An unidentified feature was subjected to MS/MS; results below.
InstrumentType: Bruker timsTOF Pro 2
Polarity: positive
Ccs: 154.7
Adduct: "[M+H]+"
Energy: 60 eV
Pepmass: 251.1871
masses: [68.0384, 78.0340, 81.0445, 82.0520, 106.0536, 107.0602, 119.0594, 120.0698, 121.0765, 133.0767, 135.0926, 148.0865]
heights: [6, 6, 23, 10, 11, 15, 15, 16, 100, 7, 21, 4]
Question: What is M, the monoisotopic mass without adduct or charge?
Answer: 250.1794
Question: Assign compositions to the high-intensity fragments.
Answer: 135.0926 C8H11N2+, 121.0765 C7H9N2+, 120.0698 C7H8N2+, 119.0594 C7H7N2+, 81.0445 C4H5N2+
Question: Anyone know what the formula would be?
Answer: C13H22N4O
Question: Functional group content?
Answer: amide, tertiary amine, imidazole
Question: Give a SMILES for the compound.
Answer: CN(C)CC(=O)N(C)CC1CCn2ccnc2C1
